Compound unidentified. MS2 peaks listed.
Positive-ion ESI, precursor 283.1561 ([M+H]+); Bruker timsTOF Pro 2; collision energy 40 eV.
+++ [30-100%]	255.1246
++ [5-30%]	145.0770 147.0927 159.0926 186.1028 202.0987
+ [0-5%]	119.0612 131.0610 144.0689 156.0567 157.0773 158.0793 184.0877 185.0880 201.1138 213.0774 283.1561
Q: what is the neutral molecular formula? C16H18N4O. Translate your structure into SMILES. CCc1nc2ccccc2n1Cc1noc(C2CCC2)n1.
